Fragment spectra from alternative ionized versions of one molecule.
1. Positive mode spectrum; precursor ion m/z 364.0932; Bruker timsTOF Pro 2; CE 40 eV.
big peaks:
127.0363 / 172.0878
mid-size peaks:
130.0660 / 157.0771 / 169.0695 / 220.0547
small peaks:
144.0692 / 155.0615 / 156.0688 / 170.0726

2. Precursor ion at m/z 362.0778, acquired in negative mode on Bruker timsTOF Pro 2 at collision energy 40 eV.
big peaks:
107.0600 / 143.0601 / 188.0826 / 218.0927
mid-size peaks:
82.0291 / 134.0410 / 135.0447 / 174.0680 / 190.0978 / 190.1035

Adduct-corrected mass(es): 363.0859 from 364.0932 as [M+H]+, 363.0851 from 362.0778 as [M-H]-.
- Top-ranked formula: C17H15F2N3O2S
- Which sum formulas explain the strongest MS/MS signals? from the [M-H]- precursor, 143.0601 C9H7N2-
- Compound: 1-(2,4-difluorophenyl)-N-{[2-(1H-imidazol-1-yl)phenyl]methyl}methanesulfonamide
- In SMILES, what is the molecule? O=S(=O)(Cc1ccc(F)cc1F)NCc1ccccc1-n1ccnc1
